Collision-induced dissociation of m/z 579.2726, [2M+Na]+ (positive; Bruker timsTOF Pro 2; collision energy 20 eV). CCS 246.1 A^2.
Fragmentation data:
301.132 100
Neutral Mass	278.1419
Formula	C18H18N2O
Precursor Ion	C36H36N4NaO2+
